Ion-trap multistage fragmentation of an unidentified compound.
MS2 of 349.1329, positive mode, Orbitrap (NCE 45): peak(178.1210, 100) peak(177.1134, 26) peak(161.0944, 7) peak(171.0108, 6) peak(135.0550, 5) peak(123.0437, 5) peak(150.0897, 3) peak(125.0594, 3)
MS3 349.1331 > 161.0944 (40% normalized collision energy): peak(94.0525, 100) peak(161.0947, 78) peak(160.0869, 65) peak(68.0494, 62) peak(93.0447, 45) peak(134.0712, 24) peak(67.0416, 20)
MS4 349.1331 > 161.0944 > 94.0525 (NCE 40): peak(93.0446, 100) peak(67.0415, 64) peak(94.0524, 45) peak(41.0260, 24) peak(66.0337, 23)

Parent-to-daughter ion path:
C16H21N4O3S+ -(C7H10NO3S)-> C9H11N3+ -(C4H5N)-> C5H6N2+
{"adduct": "[M+H]+", "formula": "C16H20N4O3S", "smiles": "c1cc(CNS(=O)(=O)c2ccc(OC)cc2)nc(N2CCCC2)n1"}
